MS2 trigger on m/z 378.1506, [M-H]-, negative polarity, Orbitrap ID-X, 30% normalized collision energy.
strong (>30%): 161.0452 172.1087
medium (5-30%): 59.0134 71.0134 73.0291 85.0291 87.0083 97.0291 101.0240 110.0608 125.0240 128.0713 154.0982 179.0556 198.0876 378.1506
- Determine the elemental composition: C14H25N3O9
- Structure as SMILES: C1(C)OC(OC2C(O)C(O)C(O)C(O)C2O)C(N)CC1N=C(N)C(=O)O
- So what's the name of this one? Kasuminl
- Known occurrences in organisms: Streptomyces kasugaensis, Streptomyces celluloflavus
